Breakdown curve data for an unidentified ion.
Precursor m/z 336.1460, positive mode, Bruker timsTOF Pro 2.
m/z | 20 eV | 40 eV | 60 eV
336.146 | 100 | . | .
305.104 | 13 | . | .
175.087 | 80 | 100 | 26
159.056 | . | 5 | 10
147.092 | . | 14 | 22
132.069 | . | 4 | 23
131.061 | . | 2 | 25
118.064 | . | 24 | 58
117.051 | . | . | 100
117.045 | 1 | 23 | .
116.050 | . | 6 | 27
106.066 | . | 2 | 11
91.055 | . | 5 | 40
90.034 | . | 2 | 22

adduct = [M+H]+
fragments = 305.104 C17H13N4O2+, 175.087 C10H11N2O+, 159.056 C9H7N2O+, 147.092 C9H11N2+, 132.069 C8H8N2+, 131.061 C8H7N2+, 118.064 C8H8N+, 117.045 C7H5N2+
formula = C18H17N5O2
smiles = Cc1nc(C(=O)NC2CC(=O)N(C)C2c2cccnc2)ccc1C#N
